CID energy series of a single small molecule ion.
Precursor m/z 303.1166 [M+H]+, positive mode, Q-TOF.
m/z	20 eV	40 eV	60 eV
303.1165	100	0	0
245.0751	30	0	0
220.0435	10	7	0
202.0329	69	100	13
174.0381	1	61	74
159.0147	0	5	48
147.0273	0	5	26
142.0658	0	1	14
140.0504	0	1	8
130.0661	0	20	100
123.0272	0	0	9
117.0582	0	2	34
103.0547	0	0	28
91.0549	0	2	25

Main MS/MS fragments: 245.0751 C13H13N2OS+; 202.0329 C11H8NOS+; 174.0381 C10H8NS+; 159.0147 C9H5NS+; 91.0549 C7H7+. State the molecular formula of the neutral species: C16H18N2O2S. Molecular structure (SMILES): Cc1ccc(-c2nc(C(=O)N3CCOC(C)C3)cs2)cc1.
